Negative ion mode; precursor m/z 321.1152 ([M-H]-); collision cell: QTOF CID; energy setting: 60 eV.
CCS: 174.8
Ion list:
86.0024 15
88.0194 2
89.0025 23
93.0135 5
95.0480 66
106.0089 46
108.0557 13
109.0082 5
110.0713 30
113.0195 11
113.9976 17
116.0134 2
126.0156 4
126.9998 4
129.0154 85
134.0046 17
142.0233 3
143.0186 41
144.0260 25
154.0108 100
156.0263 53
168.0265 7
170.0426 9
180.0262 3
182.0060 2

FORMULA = C15H16F2N4O2
SMILES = Cc1cc(NC(=O)CN2CCOc3cc(F)c(F)cc32)n(C)n1
